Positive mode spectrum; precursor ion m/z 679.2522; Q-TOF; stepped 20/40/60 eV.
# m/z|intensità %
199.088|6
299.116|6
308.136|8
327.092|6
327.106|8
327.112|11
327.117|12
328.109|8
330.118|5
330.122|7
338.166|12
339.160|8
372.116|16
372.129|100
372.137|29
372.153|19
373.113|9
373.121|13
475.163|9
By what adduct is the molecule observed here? [2M+H]+. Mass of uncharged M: 339.1219. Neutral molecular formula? C18H17N3O4. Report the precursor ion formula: C36H35N6O8+. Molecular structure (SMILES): Cc1noc(C)c1COc1ccc(C(=O)OCc2cnccn2)cc1.
